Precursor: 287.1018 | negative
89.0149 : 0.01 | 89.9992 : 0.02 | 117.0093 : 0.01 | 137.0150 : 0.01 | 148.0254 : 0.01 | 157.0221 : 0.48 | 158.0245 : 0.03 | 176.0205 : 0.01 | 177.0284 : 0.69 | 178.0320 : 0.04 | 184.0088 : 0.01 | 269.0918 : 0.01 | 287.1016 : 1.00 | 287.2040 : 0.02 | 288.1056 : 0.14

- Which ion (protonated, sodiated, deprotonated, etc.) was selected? [M-H]-
- What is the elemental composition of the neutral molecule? C13H15F3N2O2
- Assigned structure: [nH]1cc(C(F)(F)F)cc(NC(=O)C2CCCCC2)c1=O
- Instrument: Bruker timsTOF Pro 2
- CE: stepped 20/40/60 eV
- CCS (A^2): 166.6
